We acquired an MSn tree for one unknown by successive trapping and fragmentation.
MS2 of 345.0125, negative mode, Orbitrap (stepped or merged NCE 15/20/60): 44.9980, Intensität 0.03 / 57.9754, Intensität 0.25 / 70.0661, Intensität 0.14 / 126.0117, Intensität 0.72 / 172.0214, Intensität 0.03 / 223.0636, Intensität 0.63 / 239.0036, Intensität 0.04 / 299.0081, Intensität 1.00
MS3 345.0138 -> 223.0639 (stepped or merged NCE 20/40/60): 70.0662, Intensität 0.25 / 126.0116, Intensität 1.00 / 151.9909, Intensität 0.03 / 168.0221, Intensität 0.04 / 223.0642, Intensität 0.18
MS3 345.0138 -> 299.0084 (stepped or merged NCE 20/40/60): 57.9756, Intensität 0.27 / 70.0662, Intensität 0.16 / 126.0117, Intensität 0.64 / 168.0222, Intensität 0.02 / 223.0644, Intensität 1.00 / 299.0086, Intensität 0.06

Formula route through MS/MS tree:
C13H14ClN2O3S2- -(CH2O2)-> C12H12ClN2OS2-
1. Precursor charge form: [M+HCOO]-
2. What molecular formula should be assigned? C12H13ClN2OS2
3. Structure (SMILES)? c1cc(NC(=O)CCSC2=NCCS2)ccc1Cl
